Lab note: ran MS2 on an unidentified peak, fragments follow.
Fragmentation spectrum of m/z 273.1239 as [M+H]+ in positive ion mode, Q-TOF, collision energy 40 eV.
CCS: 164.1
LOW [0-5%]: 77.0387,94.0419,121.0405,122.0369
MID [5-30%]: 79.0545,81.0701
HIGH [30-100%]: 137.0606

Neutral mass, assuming [M+H]+: 273.1239 - 1.0073 = 272.1166 Da.
27 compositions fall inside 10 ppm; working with C15H16N2O3 (+2.0 ppm; RDBE 9).
Product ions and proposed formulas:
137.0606 C8H9O2+, loss of C7H8N2O
122.0369 C7H6O2+, loss of C8H11N2O
81.0701 C6H9+, loss of C9H8N2O3
79.0545 C6H7+, loss of C9H10N2O3
We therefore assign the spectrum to CCc1oc(C(=O)N2CCOc3ncccc32)cc1C, a compound of formula C15H16N2O3.
